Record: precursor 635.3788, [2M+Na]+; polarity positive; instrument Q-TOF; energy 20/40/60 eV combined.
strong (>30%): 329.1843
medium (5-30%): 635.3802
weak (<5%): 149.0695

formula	C17H26N2O3
fragments	329.1843 C17H26N2NaO3+
name	(1-carbamoylpyrrolidin-2-yl)methyl adamantane-1-carboxylate
smiles	NC(=O)N1CCCC1COC(=O)C12CC3CC(CC(C3)C1)C2
